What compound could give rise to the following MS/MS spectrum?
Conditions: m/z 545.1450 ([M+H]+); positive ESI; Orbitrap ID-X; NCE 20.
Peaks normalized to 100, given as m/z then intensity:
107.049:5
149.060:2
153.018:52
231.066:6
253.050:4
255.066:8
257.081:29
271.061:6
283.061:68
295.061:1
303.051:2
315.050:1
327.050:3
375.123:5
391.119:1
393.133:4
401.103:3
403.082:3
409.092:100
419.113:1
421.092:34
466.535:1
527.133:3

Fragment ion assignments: 421.092 C23H17O8+; 409.092 C22H17O8+; 283.061 C16H11O5+; 257.081 C15H13O4+; 153.018 C7H5O4+. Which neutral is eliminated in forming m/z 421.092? C7H8O2. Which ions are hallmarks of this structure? 107.049 = hydroxybenzyl. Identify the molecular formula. C30H24O10. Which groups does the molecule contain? ketone, phenol, alcohol, benzene ring. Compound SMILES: O=C1c2c(O)cc(O)cc2OC(c2ccc(O)cc2)C1c1c(O)cc(O)c2c1OC(c1ccc(O)cc1)C(O)C2.
